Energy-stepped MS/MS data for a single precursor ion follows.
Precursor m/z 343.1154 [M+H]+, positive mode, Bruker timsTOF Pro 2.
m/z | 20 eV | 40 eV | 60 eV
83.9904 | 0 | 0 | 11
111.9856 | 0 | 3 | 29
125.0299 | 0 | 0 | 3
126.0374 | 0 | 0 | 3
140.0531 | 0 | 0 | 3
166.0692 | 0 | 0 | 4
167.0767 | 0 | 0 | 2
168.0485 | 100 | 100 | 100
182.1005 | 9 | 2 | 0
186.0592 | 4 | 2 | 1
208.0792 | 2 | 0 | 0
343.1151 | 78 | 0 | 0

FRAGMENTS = 168.0485 C8H10NOS+; 111.9856 C4H2NOS+; 83.9904 C3H2NS+
FORMULA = C15H22N2O3S2
SMILES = C=CCN(C(=O)c1csc(C(C)(C)C)n1)C1CCS(=O)(=O)C1
